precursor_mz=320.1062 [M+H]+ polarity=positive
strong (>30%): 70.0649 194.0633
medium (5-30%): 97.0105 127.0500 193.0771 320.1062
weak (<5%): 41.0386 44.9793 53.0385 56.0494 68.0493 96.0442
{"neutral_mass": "319.0991", "formula": "C15H17N3O3S", "smiles": "COc1nccnc1OC1CCN(C(=O)Cc2ccsc2)C1", "instrument": "Orbitrap ID-X, MSn scans merged into one pseudo-MS2", "collision_energy": "stepped or merged NCE 15/20/30/40/60"}
